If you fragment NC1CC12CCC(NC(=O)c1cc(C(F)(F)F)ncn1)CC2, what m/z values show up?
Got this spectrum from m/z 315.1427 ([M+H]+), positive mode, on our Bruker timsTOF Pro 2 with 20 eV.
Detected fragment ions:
315.1434, 15% "C14H18F3N4O+"; 298.1174, 11% "C14H15F3N3O+";
272.1012, 2% "C12H13F3N3O+"; 270.1220, 3% "C13H15F3N3+";
192.0384, 2% "C6H5F3N3O+"; 124.1126, 100% "C8H14N+";
107.0862, 7%; 79.0552, 3%
CCS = 174.4
